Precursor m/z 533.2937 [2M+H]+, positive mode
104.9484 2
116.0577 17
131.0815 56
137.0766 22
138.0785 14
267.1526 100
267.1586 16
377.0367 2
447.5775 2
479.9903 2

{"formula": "C14H19FN2O2", "precursor_ion": "C28H39F2N4O4+", "smiles": "Cc1ccc(C(C)NC(=O)C2CC(O)CN2)cc1F", "name": "N-[1-(3-fluoro-4-methylphenyl)ethyl]-4-hydroxypyrrolidine-2-carboxamide", "instrument": "Bruker timsTOF Pro 2", "collision_energy": "40 eV", "ccs": "216.1"}
